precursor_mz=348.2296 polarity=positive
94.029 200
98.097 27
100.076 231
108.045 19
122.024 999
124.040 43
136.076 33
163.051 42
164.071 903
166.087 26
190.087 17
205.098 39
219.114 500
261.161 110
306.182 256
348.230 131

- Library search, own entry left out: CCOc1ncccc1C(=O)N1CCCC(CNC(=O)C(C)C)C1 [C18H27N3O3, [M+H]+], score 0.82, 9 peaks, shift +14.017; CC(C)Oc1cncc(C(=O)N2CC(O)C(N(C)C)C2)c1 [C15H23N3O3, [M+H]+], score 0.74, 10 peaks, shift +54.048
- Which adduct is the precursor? [M+H]+
- Which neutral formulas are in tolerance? C17H34NO4P (-0.6 ppm), C18H34ClNO3 (-1.1 ppm), C19H29N3O3 (+4.1 ppm), C9H27F2N9O3 (+5.3 ppm); 20 CHNOPSFCl formulas within 10 ppm
- What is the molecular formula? C19H29N3O3
- Name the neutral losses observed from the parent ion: C3H6 (propene) to 306.182
- Functional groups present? amide, tertiary amine, pyridine, piperidine, morpholine
- Name: 4-{[(3R)-1-[5-(propan-2-yloxy)pyridine-3-carbonyl]piperidin-3-yl]methyl}morpholine
- Suggested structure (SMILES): CC(C)Oc1cncc(C(=O)N2CCCC(CN3CCOCC3)C2)c1
- MS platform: Bruker timsTOF Pro 2
- Energy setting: 40 eV
